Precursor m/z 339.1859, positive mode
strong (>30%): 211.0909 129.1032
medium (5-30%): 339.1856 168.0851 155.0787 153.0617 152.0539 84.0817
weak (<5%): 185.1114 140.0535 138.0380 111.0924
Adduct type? [M+H]+. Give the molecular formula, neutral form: C16H26N4O2S. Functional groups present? lactam; urea; thiazole. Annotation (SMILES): CC(C)(C)c1csc(CCNC(=O)NC2CCCCNC2=O)n1. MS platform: Bruker timsTOF Pro 2. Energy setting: 20/40/60 eV combined. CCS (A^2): 181.9.
